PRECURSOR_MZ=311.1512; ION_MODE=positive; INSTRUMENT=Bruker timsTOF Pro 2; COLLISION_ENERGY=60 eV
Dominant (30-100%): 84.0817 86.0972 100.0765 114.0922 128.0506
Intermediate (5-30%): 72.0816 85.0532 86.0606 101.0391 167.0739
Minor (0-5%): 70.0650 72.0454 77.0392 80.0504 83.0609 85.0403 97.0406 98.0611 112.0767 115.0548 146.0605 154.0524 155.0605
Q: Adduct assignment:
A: [M+H]+
Q: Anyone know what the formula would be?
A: C17H18N4O2
Q: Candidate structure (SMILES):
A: CCN1CCOC(c2nnc(-c3ccc4ccccc4n3)o2)C1
